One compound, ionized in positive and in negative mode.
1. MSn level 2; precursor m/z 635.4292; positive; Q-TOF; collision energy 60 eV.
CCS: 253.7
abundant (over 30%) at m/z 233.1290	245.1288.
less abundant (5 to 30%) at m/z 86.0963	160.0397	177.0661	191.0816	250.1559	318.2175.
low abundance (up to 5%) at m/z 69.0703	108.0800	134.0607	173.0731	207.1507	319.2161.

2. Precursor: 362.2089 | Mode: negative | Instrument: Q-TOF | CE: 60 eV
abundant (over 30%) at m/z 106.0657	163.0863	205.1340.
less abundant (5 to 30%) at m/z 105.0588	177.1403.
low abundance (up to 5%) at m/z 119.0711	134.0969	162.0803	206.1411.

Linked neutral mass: 317.2110 from 635.4292 as [2M+H]+; 317.2107 from 362.2089 as [M+HCOO]-
1. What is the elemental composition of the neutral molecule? C18H27N3O2
2. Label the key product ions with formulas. from the [2M+H]+ precursor, 245.1288 C14H17N2O2+, 233.1290 C13H17N2O2+, 191.0816 C10H11N2O2+, 160.0397 C9H6NO2+, 86.0963 C5H12N+
3. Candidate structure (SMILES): Cc1ccc(NC(=O)NC2CCCC2)cc1C(=O)N(C)C(C)C
4. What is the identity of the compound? 5-[(cyclopentylcarbamoyl)amino]-N,2-dimethyl-N-(propan-2-yl)benzamide
